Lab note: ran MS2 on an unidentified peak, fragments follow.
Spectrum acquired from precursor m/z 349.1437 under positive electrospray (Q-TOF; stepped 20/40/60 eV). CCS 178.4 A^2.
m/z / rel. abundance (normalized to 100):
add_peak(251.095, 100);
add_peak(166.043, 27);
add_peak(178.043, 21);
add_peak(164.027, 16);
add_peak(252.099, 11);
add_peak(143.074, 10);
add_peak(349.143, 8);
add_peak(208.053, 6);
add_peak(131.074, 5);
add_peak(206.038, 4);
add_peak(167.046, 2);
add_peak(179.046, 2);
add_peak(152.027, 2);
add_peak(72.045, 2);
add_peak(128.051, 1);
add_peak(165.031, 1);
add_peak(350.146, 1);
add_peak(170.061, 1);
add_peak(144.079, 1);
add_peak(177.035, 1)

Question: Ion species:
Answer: [M+H]+
Question: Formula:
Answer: C17H21ClN4O2
Question: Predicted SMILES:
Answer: CCc1nnc(CN2CC(CC(=O)N(C)C)c3cc(Cl)ccc32)o1
